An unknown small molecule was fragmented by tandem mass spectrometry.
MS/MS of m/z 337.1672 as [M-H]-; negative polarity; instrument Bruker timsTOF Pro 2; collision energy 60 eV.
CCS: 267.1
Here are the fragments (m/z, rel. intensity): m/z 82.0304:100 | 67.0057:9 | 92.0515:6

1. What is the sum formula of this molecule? C19H22N4O2
2. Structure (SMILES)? Cc1cc(C(=O)Nc2c(C)c(C(C)(C)C)nn2-c2ccccc2)no1
